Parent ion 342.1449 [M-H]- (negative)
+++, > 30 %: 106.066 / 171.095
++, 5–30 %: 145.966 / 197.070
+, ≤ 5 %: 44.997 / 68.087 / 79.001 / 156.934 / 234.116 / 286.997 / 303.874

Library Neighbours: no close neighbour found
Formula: C18H21N3O4
Groups: carboxylic acid; amide; benzene ring; morpholine; pyrazole
Smiles: Cc1ccccc1-n1ncc(C(=O)N2CCOC(CC(=O)O)C2)c1C
Name: 2-{4-[5-methyl-1-(2-methylphenyl)-1H-pyrazole-4-carbonyl]morpholin-2-yl}acetic acid
Instrument: Bruker timsTOF Pro 2
Collision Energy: 60 eV
Ccs: 190.4
